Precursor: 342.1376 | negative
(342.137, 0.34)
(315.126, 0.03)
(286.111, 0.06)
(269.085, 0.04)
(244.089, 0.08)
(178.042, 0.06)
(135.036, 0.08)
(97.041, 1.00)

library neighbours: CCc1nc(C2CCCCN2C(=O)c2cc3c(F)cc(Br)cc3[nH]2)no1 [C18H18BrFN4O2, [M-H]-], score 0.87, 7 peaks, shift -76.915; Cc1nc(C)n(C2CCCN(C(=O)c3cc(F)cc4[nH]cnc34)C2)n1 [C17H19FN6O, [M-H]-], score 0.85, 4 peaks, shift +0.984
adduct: [M-H]-
neutral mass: 343.1445
candidate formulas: C17H18FN5O2 (+1.2 ppm), C11H24Cl2FN7 (-1.6 ppm), C9H19F6N5O2 (+1.7 ppm), C9H19F2N7O5 (+9.6 ppm); 48 CHNOPSFCl formulas within 10 ppm
formula: C17H18FN5O2
smiles: CCc1nc(C2CCCCN2C(=O)c2cc(F)cc3[nH]cnc23)no1
name: 4-[2-(5-ethyl-1,2,4-oxadiazol-3-yl)piperidine-1-carbonyl]-6-fluoro-1H-1,3-benzodiazole
instrument: Bruker timsTOF Pro 2
collision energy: stepped 20/40/60 eV
ccs: 182.7
